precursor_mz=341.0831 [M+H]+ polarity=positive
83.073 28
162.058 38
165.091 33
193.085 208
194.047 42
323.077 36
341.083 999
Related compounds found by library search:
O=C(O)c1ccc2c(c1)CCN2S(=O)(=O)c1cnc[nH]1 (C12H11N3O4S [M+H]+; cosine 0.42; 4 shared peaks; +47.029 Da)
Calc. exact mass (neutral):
340.0761
Which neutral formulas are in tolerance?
C13H17N4O3PS (-0.2 ppm), C14H17ClN4O2S (-0.7 ppm), C11H15ClF2N4O4 (+2.5 ppm), C10H18FN4O4PS (-3.6 ppm); 55 CHNOPSFCl formulas within 5 ppm
Formula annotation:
C14H17ClN4O2S
Formula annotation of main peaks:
194.047 C9H9ClN3+; 162.058 C6H12NO2S+
Enter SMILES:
N#Cc1cnc(N2CCCN(S(=O)(=O)C3CC3)CC2)c(Cl)c1
Instrument:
Orbitrap ID-X
Which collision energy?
20% (normalized)
